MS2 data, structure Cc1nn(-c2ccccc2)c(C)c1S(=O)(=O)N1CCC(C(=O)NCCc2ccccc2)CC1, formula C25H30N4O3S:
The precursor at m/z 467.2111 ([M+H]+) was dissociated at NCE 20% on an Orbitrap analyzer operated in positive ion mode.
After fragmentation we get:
467.2107 | 55% C25H31N4O3S+;
346.1217 | 16% C17H20N3O3S+;
318.1273 | 12% C16H20N3O2S+;
295.1113 | 100% C14H19N2O3S+;
235.0536 | 9% C11H11N2O2S+;
215.1541 | 13% C14H19N2+;
197.0836 | 11% C13H11NO+;
173.1073 | 53% C11H13N2+;
105.0696 | 12% C8H9+
